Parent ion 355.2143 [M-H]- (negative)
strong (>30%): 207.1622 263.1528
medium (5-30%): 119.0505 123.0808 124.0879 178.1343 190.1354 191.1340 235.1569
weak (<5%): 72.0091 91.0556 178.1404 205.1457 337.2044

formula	C20H28N4O2
fragments	263.1528 C13H19N4O2-, 235.1569 C12H19N4O-, 207.1622 C11H19N4-, 190.1354 C11H16N3-, 178.1343 C10H16N3-, 124.0879 C6H10N3-, 123.0808 C8H11O-, 119.0505 C8H7O-
groups	amide, alcohol, benzene ring, piperidine
smiles	CC(C)c1nc(CC2CCN(C(=O)C(O)Cc3ccccc3)CC2)n[nH]1
instrument	Bruker timsTOF Pro 2
collision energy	40 eV
ccs	188.6
